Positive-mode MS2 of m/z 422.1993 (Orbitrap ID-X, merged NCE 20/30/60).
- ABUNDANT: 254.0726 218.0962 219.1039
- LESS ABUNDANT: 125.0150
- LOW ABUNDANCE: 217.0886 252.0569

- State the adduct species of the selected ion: [M+H]+
- Exact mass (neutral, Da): 421.1921
- What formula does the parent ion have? C25H29ClN3O+
- Annotate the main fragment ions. 254.0726 C16H13ClN+; 219.1039 C16H13N+; 218.0962 C16H12N+
- formula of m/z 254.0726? C16H13ClN+
- Neutral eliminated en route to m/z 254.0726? C9H16N2O
- Indicative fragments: 125.0150 = chlorobenzyl
- what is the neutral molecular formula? C25H28ClN3O
- Determine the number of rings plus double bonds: 13
- Which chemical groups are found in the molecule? amide; tertiary amine; benzene ring; indole; piperidine; aryl chloride
- Putative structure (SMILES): C1CN(Cc2cc3ccccc3n2Cc2cccc(Cl)c2)CCC1C(=O)NC1CC1
- Record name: 1-({1-[(3-CHLOROPHENYL)METHYL]-1H-INDOL-2-YL}METHYL)-N-CYCLOPROPYLPIPERIDINE-4-CARBOXAMIDE
